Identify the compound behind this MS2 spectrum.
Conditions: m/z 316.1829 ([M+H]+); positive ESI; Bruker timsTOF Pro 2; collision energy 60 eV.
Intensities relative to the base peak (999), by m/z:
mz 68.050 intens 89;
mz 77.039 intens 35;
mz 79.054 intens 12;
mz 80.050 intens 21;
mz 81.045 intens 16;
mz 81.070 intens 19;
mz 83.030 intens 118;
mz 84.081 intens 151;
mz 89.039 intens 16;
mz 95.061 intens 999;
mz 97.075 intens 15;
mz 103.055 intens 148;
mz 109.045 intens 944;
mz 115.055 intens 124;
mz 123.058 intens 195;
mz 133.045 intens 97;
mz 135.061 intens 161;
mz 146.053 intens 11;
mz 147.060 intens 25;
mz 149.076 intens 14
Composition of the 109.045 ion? C7H6F+. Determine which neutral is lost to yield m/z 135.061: C9H15N3O. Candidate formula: C18H22FN3O. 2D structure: Cn1cc(CC(=O)N2CCCC2(C)Cc2cccc(F)c2)cn1.
